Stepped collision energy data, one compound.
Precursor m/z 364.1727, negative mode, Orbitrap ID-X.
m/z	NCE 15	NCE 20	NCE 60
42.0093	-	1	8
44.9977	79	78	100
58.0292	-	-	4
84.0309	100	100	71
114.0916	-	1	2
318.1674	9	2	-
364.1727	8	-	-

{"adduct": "[M+HCOO]-", "fragments": "84.0309 CH2N5-", "formula": "C14H21N7O2", "smiles": "CC(C)(C)NC(=O)COc1ccc(CNn2nnnc2N)cc1"}
